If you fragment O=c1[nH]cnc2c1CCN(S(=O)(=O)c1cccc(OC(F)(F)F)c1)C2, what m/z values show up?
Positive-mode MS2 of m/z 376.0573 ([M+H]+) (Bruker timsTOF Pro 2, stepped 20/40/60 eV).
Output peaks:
80.050; 3 / 95.061; 11 / 105.045; 3 C6H5N2+ / 107.061; 8 / 122.072; 4 C6H8N3+ / 123.056; 22 C6H7N2O+ / 132.056; 2 / 133.040; 3 C7H5N2O+ / 136.051; 2 / 150.067; 100 / 376.059; 79 C14H13F3N3O4S+
